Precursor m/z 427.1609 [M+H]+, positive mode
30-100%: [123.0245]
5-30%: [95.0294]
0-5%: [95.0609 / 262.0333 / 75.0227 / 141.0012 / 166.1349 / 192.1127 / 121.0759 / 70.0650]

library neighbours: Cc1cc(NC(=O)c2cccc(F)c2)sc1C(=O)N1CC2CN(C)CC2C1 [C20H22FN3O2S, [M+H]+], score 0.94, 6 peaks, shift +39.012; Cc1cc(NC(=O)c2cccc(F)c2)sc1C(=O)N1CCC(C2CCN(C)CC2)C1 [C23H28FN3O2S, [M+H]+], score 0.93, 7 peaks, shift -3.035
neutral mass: 426.1526
candidate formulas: C21H22N4O6 (-0.7 ppm), C13H26N6O8S (+0.8 ppm), C22H23FN4O2S (+2.5 ppm), C15H30Cl2F2N2O5 (+8.5 ppm); 203 CHNOPSFCl formulas within 10 ppm
formula: C22H23FN4O2S
fragments: 123.0245 C7H4FO+; 95.0294 C6H4F+
smiles: c1(C2CCCN(C(=O)c3sc(NC(=O)c4cccc(F)c4)cc3C)C2)ccnn1C
instrument: Bruker timsTOF Pro 2
collision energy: 60 eV
ccs: 197.6
